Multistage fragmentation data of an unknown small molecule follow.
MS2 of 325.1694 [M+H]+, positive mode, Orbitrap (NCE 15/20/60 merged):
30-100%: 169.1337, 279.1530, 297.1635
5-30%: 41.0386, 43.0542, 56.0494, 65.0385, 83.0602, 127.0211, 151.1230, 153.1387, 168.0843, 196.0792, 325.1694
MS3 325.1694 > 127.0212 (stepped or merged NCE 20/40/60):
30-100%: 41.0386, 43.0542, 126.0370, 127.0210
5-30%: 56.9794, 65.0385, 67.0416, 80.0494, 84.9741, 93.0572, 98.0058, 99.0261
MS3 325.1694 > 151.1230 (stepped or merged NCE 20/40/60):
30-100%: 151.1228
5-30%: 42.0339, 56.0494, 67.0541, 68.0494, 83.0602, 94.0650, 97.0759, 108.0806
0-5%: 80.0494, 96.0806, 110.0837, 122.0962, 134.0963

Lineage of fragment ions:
C15H25N4O2S+ -(C6H10N2O2S)-> C9H15N2+
Candidate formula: C15H24N4O2S. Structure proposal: CCCc1nnsc1C(=O)N1CCN(CC(O)C2CC2)CC1.
